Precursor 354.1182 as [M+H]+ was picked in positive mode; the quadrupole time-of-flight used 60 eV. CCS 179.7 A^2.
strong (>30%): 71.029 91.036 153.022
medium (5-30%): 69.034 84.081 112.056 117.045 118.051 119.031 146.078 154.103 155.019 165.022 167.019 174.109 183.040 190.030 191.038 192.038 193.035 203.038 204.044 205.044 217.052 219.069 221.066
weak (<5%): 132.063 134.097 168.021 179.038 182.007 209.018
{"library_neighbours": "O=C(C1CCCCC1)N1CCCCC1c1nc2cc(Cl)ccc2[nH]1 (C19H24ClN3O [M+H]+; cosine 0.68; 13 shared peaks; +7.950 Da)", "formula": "C17H18ClF2N3O", "smiles": "CC1(C(=O)N2CCCCC2c2nc3cc(Cl)ccc3[nH]2)CC1(F)F", "name": "5-chloro-2-[1-(2,2-difluoro-1-methylcyclopropanecarbonyl)piperidin-2-yl]-1H-1,3-benzodiazole"}
